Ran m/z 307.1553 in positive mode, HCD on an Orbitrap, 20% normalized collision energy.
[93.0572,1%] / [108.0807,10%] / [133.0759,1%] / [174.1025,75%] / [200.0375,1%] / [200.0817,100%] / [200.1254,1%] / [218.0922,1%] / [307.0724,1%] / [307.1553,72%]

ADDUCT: [M+H]+
NEUTRAL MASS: 306.1481
FORMULA: C18H18N4O
SMILES: c1ccc(-n2nc(C)cc2NC(=O)Nc2ccc(C)cc2)cc1
